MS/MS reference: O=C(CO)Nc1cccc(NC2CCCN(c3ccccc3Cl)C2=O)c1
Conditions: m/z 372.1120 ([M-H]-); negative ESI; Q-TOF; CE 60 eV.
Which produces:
strong (>30%): 126.0110 [C6H5ClN-] 106.0538 [C6H6N2-]
medium (5-30%): 90.0349 [C6H4N-] 147.0928 [C9H11N2-] 145.0402 [C8H5N2O-] 146.0477 133.0408 [C7H5N2O-] 119.0600 [C7H7N2-] 157.0755 [C10H9N2-]
weak (<5%): 143.0611 [C9H7N2-] 145.0763 [C9H9N2-]
Collision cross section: 201.2
